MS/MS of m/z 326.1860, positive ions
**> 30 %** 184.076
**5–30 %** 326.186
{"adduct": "[M+H]+", "formula": "C19H23N3O2", "smiles": "CNC(=O)C1CCN(C(=O)CCc2ccc3ccccc3n2)CC1", "instrument": "Orbitrap ID-X", "collision_energy": "NCE 15"}
